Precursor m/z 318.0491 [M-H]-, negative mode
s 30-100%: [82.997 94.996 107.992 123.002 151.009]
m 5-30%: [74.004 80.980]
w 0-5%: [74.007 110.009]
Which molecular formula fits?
C13H13N5OS2
Main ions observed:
151.009 C5H3N4S-; 107.992 C5H2NS-; 82.997 C4H3S-
What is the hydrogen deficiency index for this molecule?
10
Connectivity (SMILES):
CC(NC(=O)Cn1nnc(-c2cccs2)n1)c1cccs1
Which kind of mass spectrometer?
Bruker timsTOF Pro 2
Which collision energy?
40 eV
Collision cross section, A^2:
175.7
